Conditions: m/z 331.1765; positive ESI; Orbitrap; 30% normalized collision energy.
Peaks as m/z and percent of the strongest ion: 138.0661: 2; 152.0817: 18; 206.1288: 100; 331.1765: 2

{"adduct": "[M+H]+", "formula": "C17H22N4O3", "smiles": "COc1cc(N2CCCC(COc3cccc(OC)n3)C2)ncn1", "name": "4-methoxy-6-(3-{[(6-methoxypyridin-2-yl)oxy]methyl}piperidin-1-yl)pyrimidine"}
